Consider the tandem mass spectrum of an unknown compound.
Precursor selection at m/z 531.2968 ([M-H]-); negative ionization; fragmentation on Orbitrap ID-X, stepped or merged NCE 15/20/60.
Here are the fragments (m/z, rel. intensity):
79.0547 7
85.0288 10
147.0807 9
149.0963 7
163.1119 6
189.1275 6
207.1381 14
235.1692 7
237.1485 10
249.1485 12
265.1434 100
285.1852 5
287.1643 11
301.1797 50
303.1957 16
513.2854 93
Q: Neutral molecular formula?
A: C30H44O8
Q: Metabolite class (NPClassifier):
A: Terpenoids / Triterpenoids
Q: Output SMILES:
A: CC(CC(=O)CC(C)C1CC(=O)C2(C)C3=C(C(=O)C(O)C12C)C1(C)CCC(O)C(C)(C)C1CC3O)C(=O)O
Q: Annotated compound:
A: Ganoderic Acid G
Q: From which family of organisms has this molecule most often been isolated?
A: Ganodermataceae
